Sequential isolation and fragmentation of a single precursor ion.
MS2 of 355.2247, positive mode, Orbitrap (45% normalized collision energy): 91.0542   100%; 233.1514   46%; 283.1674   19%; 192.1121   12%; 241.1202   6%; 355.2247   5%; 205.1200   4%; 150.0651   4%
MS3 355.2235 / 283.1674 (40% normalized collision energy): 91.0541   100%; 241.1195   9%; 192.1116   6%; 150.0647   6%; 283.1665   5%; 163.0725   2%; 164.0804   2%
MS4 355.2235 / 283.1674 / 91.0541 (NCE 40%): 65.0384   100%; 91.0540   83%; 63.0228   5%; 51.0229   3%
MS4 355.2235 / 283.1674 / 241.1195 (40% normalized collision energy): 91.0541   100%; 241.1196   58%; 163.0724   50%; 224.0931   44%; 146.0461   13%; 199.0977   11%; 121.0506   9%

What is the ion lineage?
C19H27N6O+, minus C4H8O gives C15H19N6+, minus C8H12N6 gives C7H7+
C19H27N6O+, minus C4H8O gives C15H19N6+, minus C3H6 gives C12H13N6+
Which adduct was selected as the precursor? [M+H]+
Formula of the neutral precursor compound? C19H26N6O
Structure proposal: CCCn1cnc2c(NCc3ccccc3)nc(NC(CC)CO)nc21
Q: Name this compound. Ca2+ channel agonist 1
